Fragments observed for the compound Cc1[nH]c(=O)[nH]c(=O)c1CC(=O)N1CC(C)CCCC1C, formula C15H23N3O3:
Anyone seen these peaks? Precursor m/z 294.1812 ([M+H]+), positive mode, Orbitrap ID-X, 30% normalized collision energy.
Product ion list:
INTENSE [> 30 %]: 128.1431 / 139.0500 / 167.0451 | FAINT [≤ 5 %]: 69.0695 / 96.0441 / 160.0867 / 294.1821
